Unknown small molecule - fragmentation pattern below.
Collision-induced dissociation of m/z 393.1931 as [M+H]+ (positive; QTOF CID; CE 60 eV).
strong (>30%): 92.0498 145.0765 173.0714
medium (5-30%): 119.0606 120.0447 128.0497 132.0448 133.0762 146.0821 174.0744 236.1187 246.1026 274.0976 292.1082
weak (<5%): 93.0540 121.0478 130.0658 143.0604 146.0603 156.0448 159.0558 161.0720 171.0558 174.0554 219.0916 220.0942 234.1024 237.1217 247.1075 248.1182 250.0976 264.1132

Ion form [M+H]+; neutral M computed as 393.1931 - 1.0073 = 392.1858.
How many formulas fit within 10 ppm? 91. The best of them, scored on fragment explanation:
C20H29N2O4P -1.7 ppm, 79%
C21H29ClN2O3 -2.2 ppm, 79%
C22H24N4O3 +2.5 ppm, 76%
Tie-break: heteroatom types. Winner C22H24N4O3 (+2.5 ppm, RDBE 13); runner-up C20H29N2O4P needs more element kinds.
Explained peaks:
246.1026 C16H12N3+, loss of C6H13NO3
236.1187 C15H14N3+, loss of C7H11NO3
173.0714 C10H9N2O+, loss of C12H16N2O2
145.0765 C9H9N2+, loss of C13H16N2O3
120.0447 C7H6NO+, loss of C15H19N3O2
119.0606 C7H7N2+, loss of C15H18N2O3
92.0498 C6H6N+, loss of C16H19N3O3
These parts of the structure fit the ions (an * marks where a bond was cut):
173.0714 *Cc1cc(=O)n2cc(C)ccc2n1
92.0498 *Nc1ccccc1*
Verdict: Cc1ccc2nc(CNc3ccccc3C(=O)NCC3CCCO3)cc(=O)n2c1 (formula C22H24N4O3).
